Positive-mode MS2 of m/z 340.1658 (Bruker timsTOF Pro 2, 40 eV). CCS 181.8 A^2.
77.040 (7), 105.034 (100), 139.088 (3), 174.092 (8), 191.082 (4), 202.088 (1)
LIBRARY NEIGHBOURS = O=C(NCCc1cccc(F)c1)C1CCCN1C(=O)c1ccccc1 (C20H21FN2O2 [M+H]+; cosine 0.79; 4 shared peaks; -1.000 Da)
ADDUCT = [M+H]+
FORMULA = C19H21N3O3
PRECURSOR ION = C19H22N3O3+
FRAGMENTS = 174.092 C11H12NO+; 105.034 C7H5O+; 77.040 C6H5+
DIAGNOSTIC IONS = 105.034 = benzoyl, 77.040 = phenyl
SMILES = COc1ccnc(N(C)C(=O)C2CCCN2C(=O)c2ccccc2)c1
